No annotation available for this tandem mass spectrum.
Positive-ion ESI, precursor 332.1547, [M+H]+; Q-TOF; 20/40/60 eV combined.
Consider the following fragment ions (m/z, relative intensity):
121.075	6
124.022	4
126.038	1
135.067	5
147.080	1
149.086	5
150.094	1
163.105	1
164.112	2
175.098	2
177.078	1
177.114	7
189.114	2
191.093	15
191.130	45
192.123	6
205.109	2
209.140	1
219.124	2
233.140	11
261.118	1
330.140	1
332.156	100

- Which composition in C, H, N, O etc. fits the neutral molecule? C16H21N5OS
- Any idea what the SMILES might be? Cc1csc(C2CN(c3cc(N4CCCC4)ncn3)CCO2)n1
